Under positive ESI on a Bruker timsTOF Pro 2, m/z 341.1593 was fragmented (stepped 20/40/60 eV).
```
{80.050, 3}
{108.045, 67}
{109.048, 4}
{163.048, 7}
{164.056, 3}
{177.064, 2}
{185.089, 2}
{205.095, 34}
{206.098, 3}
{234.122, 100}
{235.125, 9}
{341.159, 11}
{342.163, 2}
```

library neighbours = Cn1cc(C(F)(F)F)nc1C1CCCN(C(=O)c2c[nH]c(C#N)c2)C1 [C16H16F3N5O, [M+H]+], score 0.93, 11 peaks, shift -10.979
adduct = [M+H]+
neutral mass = 340.1511
candidate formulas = C16H19F3N4O (+2.7 ppm), C17H28Cl2F2 (-4.7 ppm), C10H22ClFN8O2 (-5.3 ppm), C11H20N10OS (-6.5 ppm), C15H21FN4O4 (-7.8 ppm); 49 CHNOPSFCl formulas within 10 ppm
formula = C16H19F3N4O
groups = amide; piperidine; imidazole; trifluoromethyl
smiles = Cc1[nH]ccc1C(=O)N1CCCC(c2nc(C(F)(F)F)cn2C)C1
name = 1-(2-methyl-1H-pyrrole-3-carbonyl)-3-[1-methyl-4-(trifluoromethyl)-1H-imidazol-2-yl]piperidine
